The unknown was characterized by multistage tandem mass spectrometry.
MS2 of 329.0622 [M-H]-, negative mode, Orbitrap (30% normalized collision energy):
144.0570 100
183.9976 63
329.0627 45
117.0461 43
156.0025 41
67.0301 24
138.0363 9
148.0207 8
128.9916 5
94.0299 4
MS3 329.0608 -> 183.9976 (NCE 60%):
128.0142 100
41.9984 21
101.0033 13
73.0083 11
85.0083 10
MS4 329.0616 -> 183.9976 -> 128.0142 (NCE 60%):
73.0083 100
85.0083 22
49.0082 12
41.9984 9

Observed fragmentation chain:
C16H11ClFN4O- -(C8H7N3)-> C8H4ClFNO- -(ClFH2)-> C8H2NO-
- Neutral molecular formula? C16H12ClFN4O
- SMILES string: O=C(NCc1ccc(F)c(Cl)c1)c1ccc(-n2cccn2)nc1
